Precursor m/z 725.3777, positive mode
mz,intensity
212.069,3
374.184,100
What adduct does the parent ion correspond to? [2M+Na]+. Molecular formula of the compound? C21H25N3O2. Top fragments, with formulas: 374.184 C21H25N3NaO2+. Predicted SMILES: Cc1cc(C)cc(C(=O)NCC(=O)N2CCCN(C)c3ccccc32)c1. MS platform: Bruker timsTOF Pro 2. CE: 60 eV. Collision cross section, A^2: 268.6.
